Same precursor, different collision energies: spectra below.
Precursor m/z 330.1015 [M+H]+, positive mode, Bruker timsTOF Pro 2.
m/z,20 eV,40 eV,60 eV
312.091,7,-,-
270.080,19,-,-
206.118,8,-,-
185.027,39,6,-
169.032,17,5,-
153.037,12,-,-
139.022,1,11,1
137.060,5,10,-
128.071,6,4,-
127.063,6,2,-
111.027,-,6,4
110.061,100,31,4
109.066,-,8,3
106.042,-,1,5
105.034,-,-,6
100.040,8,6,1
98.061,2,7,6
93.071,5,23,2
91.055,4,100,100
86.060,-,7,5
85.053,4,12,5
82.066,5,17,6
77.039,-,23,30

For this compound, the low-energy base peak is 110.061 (C6H8NO+) and the high-energy base peak is 91.055 (C7H7+).
- Suggest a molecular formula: C14H19NO6S
- Top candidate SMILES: COc1ccc(C)cc1S(=O)(=O)N1CCOC(CC(=O)O)C1
